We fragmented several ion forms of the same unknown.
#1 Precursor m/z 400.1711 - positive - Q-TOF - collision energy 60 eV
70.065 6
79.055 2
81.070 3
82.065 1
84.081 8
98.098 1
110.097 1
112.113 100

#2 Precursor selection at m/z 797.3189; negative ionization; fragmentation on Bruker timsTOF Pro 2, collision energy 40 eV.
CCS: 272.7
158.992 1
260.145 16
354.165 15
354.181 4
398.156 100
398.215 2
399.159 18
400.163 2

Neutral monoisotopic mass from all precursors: 399.1638 from 400.1711 as [M+H]+; 399.1631 from 797.3189 as [2M-H]-.
{"formula": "C18H26FN3O4S", "fragments": "from the [2M-H]- precursor, 398.156 C18H25FN3O4S-; 354.165 C17H25FN3O2S-", "name": "3-fluoro-5-({4-[(1-methylpiperidin-2-yl)methyl]piperazin-1-yl}sulfonyl)benzoic acid", "smiles": "CN1CCCCC1CN1CCN(S(=O)(=O)c2cc(F)cc(C(=O)O)c2)CC1"}
